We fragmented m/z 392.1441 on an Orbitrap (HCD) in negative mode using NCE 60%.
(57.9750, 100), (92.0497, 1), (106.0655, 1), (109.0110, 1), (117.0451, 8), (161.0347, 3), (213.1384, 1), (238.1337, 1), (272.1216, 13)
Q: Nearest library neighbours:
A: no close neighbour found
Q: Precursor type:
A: [M-H]-
Q: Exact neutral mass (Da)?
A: 393.1511
Q: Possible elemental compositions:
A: C22H23N3O2S (+0.7 ppm), C11H23ClF3N7O3 (+2.7 ppm), C12H24N7O6P (-3.0 ppm), C12H24FN9OS2 (-3.9 ppm); 58 CHNOPSFCl formulas within 5 ppm
Q: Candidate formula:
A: C22H23N3O2S
Q: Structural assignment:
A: Cc1cccc(NC2=NC(=S)N(c3cccc(C(=O)O)c3)C23CCCCC3)c1
